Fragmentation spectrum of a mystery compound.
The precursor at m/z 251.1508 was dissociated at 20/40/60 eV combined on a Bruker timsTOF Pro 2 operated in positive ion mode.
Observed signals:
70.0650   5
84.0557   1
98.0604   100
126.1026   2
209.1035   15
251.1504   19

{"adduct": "[M+H]+", "formula": "C12H18N4O2", "smiles": "CC(C)n1cc(NC(=O)C2CCC(=O)N2C)cn1"}
